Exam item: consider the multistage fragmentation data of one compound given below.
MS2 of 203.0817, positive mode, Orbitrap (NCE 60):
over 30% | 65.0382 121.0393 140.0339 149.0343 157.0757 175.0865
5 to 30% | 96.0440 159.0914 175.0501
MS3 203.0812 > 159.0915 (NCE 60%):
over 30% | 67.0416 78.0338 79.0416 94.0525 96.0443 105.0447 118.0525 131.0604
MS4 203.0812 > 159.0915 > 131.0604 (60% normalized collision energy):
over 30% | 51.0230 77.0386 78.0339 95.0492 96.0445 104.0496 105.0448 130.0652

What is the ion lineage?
C11H11N2O2+ -(CO2)-> C10H11N2+ -(C2H4)-> C8H7N2+
ADDUCT	[M+H]+
FORMULA	C11H10N2O2
SMILES	O=C(O)c1ccc2nc(C3CC3)cn2c1
NAME	2-cyclopropylimidazo[1,2-a]pyridine-6-carboxylic acid
